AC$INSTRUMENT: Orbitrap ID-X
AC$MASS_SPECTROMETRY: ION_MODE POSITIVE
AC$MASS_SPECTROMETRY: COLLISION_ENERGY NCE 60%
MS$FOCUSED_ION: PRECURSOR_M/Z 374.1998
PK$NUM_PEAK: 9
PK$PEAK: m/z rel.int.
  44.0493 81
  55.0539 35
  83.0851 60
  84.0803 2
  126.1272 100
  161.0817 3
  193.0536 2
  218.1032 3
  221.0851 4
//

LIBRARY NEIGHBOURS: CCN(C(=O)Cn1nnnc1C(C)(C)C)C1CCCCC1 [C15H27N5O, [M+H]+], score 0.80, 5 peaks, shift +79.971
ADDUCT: [M+H]+
NEUTRAL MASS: 373.1936
CANDIDATE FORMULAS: C19H27N5OS (-3.0 ppm), C12H32N5O4PS (+3.4 ppm), C20H33Cl2NO (-3.7 ppm), C14H30F2N3O4P (-4.5 ppm); 27 CHNOPSFCl formulas within 5 ppm
FORMULA: C19H27N5OS
FRAGMENTS: 221.0851 C10H13N4S+, 126.1272 C8H16N+, 83.0851 C6H11+, 55.0539 C4H7+, 44.0493 C2H6N+
SMILES: CN(Cc1nc(-c2ccc(N3CCSCC3)nc2)no1)C1CCCCC1
